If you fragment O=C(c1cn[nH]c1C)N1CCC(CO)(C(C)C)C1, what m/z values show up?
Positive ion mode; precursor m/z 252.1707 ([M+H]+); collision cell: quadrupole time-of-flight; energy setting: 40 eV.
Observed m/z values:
strong (>30%): 109.0404 [C5H5N2O+]
medium (5-30%): 126.1284 [C8H16N+] 144.1393 [C8H18NO+]
weak (<5%): 82.0302 [C4H4NO+] 84.0811 [C5H10N+]
CCS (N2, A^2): 158.8
